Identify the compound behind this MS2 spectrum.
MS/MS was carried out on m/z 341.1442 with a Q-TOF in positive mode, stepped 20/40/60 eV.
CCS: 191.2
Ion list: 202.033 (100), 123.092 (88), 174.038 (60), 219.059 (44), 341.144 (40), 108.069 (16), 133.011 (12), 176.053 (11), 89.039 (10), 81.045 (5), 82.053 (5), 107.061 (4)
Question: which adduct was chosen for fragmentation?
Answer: [M+H]+
Question: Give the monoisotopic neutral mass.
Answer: 340.1358
Question: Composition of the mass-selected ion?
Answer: C18H21N4OS+
Question: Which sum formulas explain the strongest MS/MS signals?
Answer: 202.033 C11H8NOS+; 174.038 C10H8NS+; 123.092 C7H11N2+
Question: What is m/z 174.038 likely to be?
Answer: C10H8NS+
Question: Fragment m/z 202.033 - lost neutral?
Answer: C7H13N3
Question: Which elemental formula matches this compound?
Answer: C18H20N4OS
Question: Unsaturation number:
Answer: 11
Question: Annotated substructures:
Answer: amide, benzene ring, imidazole, thiazole
Question: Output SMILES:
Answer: Cc1nc(-c2ccc(C(=O)NC(c3ncc[nH]3)C(C)C)cc2)cs1
Question: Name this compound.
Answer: N-[(1S)-1-(1H-imidazol-2-yl)-2-methylpropyl]-4-(2-methyl-1,3-thiazol-4-yl)benzamide
